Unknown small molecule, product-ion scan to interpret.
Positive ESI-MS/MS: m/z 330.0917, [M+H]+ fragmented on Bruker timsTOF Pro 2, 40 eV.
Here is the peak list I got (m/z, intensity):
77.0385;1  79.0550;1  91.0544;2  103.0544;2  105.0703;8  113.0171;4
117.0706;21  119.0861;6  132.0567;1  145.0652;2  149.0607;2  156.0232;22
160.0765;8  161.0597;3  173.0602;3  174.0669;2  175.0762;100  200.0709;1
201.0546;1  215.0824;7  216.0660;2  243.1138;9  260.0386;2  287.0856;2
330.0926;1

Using [M+H]+, the arithmetic 330.0917 - 1.0073 gives 329.0844 Da for M.
For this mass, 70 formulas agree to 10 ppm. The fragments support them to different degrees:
C13H16FN3O4S -0.4 ppm, 99%
C9H15N9OS2 +1.0 ppm, 100%
C14H20NO4PS -2.0 ppm, 99%
C16H15N3O3S +3.1 ppm, 100%
C11H16ClN7OS +5.7 ppm, 100%
Explained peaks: C16H15N3O3S ties C9H15N9OS2. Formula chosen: C16H15N3O3S (+3.1 ppm, RDBE 11).
Diagnostic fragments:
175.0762 C11H11O2+, loss of C5H5N3OS
160.0765 C10H10NO+, loss of C6H6N2O2S
156.0232 C5H6N3OS+, loss of C11H10O2
117.0706 C9H9+, loss of C7H7N3O3S
113.0171 C4H5N2S+, loss of C12H11NO3
So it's CCc1nnc(NC(=O)c2cc(=O)c3c(C)cc(C)cc3o2)s1, which fits C16H15N3O3S.
